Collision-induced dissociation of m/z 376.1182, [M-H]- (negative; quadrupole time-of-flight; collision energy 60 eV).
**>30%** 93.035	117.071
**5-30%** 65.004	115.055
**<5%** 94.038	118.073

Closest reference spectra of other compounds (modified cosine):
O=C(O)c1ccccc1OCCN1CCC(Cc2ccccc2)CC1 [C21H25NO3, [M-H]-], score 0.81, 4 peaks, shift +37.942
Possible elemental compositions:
C23H20FNOS (+1.4 ppm), C22H19NO5 (-2.2 ppm), C13H21FN5O5P (-2.5 ppm), C10H25ClFN7OS2 (+5.4 ppm), C15H27ClF3NS2 (+7.7 ppm); 105 CHNOPSFCl formulas within 10 ppm
What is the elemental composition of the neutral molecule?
C22H19NO5
Annotation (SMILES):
O=C(O)C1CN(C(=O)c2ccc(Oc3ccccc3)o2)CC1c1ccccc1
